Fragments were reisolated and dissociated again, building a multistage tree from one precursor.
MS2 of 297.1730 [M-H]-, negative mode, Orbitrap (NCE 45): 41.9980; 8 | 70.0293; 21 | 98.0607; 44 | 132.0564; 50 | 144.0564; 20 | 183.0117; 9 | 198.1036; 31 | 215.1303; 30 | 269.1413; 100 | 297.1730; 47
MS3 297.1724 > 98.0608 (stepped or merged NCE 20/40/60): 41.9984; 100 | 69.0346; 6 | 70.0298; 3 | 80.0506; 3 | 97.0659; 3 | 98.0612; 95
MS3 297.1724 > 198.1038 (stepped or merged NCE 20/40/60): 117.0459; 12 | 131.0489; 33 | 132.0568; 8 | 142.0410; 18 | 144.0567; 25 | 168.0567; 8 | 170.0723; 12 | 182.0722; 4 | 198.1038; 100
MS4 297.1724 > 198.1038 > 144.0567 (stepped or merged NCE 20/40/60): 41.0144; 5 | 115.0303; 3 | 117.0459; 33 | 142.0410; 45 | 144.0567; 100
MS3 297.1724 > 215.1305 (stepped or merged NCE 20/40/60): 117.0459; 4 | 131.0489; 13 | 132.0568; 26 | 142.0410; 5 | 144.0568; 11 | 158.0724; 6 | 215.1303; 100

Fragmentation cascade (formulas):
C17H21N4O- -(C12H13N3)-> C5H8NO-
C17H21N4O- -(C5H9NO)-> C12H12N3- -(C4H6)-> C8H6N3-
C17H21N4O- -(C5H6O)-> C12H15N4-
Q: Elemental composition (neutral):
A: C17H22N4O
Q: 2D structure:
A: O=C(NC1CCN(c2nc3ccccc3[nH]2)CC1)C1CCC1
